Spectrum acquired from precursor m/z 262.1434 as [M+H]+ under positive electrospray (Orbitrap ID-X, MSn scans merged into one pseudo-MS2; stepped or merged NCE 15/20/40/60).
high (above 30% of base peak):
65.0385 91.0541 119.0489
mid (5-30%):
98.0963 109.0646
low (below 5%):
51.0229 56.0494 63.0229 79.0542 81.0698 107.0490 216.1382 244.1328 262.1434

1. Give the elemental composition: C15H19NO3
2. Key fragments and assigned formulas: 119.0489 C8H7O+, 109.0646 C7H9O+, 98.0963 C6H12N+, 91.0541 C7H7+, 65.0385 C5H5+
3. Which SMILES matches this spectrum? Cc1ccccc1C(=O)NC1(C(=O)O)CCCCC1
